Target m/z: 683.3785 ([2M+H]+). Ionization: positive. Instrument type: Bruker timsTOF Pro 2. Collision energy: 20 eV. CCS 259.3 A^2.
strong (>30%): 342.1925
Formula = C18H23N5O2
Fragments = 342.1925 C18H24N5O2+
